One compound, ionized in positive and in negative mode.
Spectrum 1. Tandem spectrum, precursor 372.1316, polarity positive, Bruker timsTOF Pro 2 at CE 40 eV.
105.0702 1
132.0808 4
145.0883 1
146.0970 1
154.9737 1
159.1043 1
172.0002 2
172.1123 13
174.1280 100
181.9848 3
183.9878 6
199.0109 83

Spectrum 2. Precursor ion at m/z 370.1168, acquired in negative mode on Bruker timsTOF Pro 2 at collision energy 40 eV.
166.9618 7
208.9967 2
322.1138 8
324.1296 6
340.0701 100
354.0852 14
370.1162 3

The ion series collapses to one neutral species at 371.1243 from 372.1316 as [M+H]+; 371.1241 from 370.1168 as [M-H]-.
1. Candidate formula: C18H21N5S2
2. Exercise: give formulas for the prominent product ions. from the [M-H]- precursor, 354.0852 C17H16N5S2-, 340.0701 C16H14N5S2-, 324.1296 C17H18N5S-, 322.1138 C17H16N5S-, 166.9618 C5HN3S2-
3. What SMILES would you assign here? CSc1nc2ncnc(NC(C)c3cccc(N4CCCC4)c3)c2s1
